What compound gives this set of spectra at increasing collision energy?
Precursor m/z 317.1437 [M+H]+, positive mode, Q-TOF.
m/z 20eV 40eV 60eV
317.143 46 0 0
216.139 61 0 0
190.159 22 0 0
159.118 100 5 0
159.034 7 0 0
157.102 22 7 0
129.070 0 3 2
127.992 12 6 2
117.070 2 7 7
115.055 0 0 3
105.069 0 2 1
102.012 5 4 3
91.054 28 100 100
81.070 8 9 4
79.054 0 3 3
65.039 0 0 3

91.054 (C7H7+) becomes the base peak at high energy, while 159.118 (C12H15+) holds that role at low energy.
{"formula": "C16H20N4OS", "smiles": "CN(C(=O)Nc1nncs1)C1CCC(c2ccccc2)CC1"}
